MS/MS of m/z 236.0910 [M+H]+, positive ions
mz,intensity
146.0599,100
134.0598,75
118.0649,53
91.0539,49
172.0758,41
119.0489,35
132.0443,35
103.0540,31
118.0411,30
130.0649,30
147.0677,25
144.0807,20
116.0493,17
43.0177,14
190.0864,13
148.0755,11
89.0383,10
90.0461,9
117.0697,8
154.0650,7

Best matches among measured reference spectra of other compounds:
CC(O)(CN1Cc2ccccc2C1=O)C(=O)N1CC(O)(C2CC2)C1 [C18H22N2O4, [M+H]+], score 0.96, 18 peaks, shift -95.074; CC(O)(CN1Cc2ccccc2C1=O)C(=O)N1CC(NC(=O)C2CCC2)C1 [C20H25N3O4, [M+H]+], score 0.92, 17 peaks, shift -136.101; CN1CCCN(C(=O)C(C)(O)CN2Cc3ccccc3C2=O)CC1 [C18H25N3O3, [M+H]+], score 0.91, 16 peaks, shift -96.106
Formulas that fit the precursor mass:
C7H14ClN5O2 (+0.5 ppm), C6H14N5O3P (+1.3 ppm), C10H15F2NOS (-2.2 ppm), C7H13F4NO3 (+2.4 ppm), C12H13NO4 (-3.1 ppm); 6 CHNOPSFCl formulas within 5 ppm
Which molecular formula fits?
C12H13NO4
Molecular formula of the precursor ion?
C12H14NO4+
Structure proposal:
CC(O)(CN1Cc2ccccc2C1=O)C(=O)O
MS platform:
Orbitrap ID-X
Collision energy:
60% (normalized)
